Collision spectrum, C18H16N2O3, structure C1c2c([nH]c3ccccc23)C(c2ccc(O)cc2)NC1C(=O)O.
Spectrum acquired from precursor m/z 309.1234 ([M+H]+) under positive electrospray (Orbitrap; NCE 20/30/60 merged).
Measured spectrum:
236.1066:100[C16H14NO+] 234.0912:33[C16H12NO+] 222.0911:30[C15H12NO+] 218.0964:18[C16H12N+] 309.1230:14[C18H17N2O3+] 235.0989:13[C16H13NO+] 159.0914:12[C10H11N2+] 206.0964:12[C15H12N+]
